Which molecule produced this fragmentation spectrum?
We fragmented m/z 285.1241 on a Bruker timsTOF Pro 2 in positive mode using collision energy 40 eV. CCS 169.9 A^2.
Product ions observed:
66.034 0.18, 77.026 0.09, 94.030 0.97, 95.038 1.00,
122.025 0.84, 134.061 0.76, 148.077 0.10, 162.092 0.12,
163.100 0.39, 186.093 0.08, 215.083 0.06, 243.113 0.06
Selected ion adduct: [M+H]+
Enter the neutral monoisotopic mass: 284.1161
Write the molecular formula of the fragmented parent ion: C16H17N2O3+
Neutral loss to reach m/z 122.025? C10H13NO
Elemental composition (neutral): C16H16N2O3
RDBE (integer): 10
Detected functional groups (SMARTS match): amide; benzene ring; pyridine
Candidate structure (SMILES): Cc1ccc2c(c1)OC(C)CN2C(=O)c1cc[nH]c(=O)c1
